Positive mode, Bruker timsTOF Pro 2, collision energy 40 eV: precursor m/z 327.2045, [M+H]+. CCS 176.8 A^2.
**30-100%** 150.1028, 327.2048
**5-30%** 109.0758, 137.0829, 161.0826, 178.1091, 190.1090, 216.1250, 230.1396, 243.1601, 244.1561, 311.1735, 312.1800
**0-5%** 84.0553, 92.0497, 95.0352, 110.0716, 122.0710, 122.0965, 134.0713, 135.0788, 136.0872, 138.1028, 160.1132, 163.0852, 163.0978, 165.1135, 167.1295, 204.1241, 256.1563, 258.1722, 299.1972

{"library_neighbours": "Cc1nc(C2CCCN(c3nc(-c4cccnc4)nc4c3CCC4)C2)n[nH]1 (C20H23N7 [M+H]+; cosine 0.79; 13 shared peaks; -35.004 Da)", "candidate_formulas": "C13H31N2O5P (+0.5 ppm), C16H22N8 (+1.5 ppm), C13H28F2N4OS (+6.2 ppm); 26 CHNOPSFCl formulas within 10 ppm", "formula": "C16H22N8", "fragments": "312.1800 C15H20N8+; 311.1735 C15H19N8+; 244.1561 C13H18N5+; 230.1396 C12H16N5+; 190.1090 C9H12N5+; 178.1091 C8H12N5+; 150.1028 C8H12N3+; 137.0829 C6H9N4+", "neutral_losses": "CH3 (a methyl radical) to 312.1800", "smiles": "Cc1nc(C2CCCN(c3cc(C(C)C)nc4ncnn34)C2)n[nH]1", "name": "3-(5-methyl-1H-1,2,4-triazol-3-yl)-1-[5-(propan-2-yl)-[1,2,4]triazolo[1,5-a]pyrimidin-7-yl]piperidine"}
